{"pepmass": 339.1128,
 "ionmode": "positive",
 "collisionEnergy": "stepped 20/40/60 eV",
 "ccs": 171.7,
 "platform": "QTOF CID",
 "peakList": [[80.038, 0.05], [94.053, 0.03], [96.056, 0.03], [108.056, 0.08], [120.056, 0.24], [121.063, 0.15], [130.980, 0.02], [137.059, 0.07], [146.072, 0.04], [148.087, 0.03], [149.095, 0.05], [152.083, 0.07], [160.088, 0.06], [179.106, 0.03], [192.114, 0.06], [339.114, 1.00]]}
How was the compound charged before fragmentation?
[M+H]+
Provide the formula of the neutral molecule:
C14H18N4O4S
Assigned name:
N-{[(2R,4R)-4-methoxy-1-(pyrimidin-4-yl)pyrrolidin-2-yl]methyl}furan-2-sulfonamide
Canonical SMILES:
COC1CC(CNS(=O)(=O)c2ccco2)N(c2ccncn2)C1
